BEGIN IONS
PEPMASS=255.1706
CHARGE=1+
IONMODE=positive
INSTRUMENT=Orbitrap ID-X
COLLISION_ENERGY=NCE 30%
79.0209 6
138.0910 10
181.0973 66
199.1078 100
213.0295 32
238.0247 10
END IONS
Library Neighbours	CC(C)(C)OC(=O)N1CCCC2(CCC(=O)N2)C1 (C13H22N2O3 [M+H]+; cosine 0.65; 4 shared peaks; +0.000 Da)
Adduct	[M+H]+
Formula	C13H22N2O3
